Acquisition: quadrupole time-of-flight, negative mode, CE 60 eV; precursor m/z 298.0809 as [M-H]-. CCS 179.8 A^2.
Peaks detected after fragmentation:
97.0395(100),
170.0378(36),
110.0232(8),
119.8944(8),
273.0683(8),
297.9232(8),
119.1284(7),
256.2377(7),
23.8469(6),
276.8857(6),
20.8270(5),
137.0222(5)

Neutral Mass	299.0882
Precursor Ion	C13H11F3N3O2-
Formula	C13H12F3N3O2
Smiles	Cc1noc(CCNC(=O)c2ccc(C(F)F)c(F)c2)n1
